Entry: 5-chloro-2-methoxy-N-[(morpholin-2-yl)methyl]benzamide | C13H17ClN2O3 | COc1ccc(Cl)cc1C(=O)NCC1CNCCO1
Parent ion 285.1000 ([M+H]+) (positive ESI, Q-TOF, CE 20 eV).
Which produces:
{"masses": [285.1001, 169.0054, 100.0759, 186.0318, 182.0378], "heights": [100, 73, 39, 9, 4]}
Collision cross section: 168.1
